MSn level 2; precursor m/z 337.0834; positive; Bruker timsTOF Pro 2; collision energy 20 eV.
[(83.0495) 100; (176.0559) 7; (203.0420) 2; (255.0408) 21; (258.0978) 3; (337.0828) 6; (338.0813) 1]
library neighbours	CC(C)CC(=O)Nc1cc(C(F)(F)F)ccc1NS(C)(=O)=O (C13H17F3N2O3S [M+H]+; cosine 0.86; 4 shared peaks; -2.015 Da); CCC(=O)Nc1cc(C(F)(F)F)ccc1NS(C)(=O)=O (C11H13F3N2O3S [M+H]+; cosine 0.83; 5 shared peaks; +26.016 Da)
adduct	[M+H]+
neutral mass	336.0755
formula	C13H15F3N2O3S
precursor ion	C13H16F3N2O3S+
fragments	258.0978 C12H13F3N2O+, 255.0408 C8H10F3N2O2S+, 83.0495 C5H7O+
groups	amide; aniline nitrogen; sulfonamide; benzene ring; trifluoromethyl
name	N-[2-methanesulfonamido-5-(trifluoromethyl)phenyl]cyclobutanecarboxamide
smiles	CS(=O)(=O)Nc1ccc(C(F)(F)F)cc1NC(=O)C1CCC1
